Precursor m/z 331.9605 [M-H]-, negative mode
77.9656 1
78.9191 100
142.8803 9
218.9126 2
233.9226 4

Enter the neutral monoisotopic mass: 332.9670. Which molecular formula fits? C11H12BrNO4S. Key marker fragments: 78.9191 = bromide. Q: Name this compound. 3-(2-bromobenzenesulfonamido)cyclobutane-1-carboxylic acid. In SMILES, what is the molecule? O=C(O)C1CC(NS(=O)(=O)c2ccccc2Br)C1. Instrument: Bruker timsTOF Pro 2. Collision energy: 40 eV. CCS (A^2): 161.4.
